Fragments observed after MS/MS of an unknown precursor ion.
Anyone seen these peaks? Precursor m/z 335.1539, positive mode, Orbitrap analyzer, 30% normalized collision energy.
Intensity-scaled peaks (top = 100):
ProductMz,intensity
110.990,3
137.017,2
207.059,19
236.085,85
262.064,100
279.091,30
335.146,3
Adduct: [M+H]+
Neutral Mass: 334.1463
Precursor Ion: C16H23N4O2S+
Fragments: 279.091 C12H15N4O2S+; 262.064 C12H12N3O2S+; 236.085 C11H14N3OS+; 207.059 C10H11N2OS+
Neutral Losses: C4H8 (butene) to 279.091
Formula: C16H22N4O2S
Rdbe: 8
Groups: urea; piperidine; thiophene
Smiles: CC(C)(C)NC(=O)N1CCCC(c2nnc(-c3ccsc3)o2)C1
